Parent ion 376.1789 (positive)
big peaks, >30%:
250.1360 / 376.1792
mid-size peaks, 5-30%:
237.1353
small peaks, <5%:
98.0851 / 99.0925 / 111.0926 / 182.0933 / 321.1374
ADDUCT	[M+H]+
FORMULA	C18H22FN5O3
RDBE	10
GROUPS	amide; tertiary amine; benzene ring; piperazine; aryl fluoride
SMILES	Cc1cc(NC(=O)CN2CCN(CC(=O)Nc3ccc(F)cc3)CC2)on1
NAME	2-(4-{[(4-fluorophenyl)carbamoyl]methyl}piperazin-1-yl)-N-(3-methyl-1,2-oxazol-5-yl)acetamide
INSTRUMENT	Bruker timsTOF Pro 2
COLLISION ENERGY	20 eV
CCS	198.2
